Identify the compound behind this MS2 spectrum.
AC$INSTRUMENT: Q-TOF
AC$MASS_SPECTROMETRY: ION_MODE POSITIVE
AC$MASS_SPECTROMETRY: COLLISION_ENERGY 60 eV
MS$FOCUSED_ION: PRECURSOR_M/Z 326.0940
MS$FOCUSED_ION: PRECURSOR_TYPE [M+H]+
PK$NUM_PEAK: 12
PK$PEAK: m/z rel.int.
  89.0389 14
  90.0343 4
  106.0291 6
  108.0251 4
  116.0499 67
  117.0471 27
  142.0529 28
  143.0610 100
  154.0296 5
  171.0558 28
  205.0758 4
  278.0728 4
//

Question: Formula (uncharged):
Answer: C17H12FN3O3
Question: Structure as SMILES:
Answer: O=C(O)c1ccc(F)c(NC(=O)c2cccc(-n3cccn3)c2)c1
